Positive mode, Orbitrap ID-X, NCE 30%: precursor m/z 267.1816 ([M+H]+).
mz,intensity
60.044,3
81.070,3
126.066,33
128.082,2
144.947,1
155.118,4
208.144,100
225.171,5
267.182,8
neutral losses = C2H2O (ketene) to 225.171
formula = C13H22N4O2
smiles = CC(=O)NC1CCCCC1Cc1nn(C)c(=O)n1C
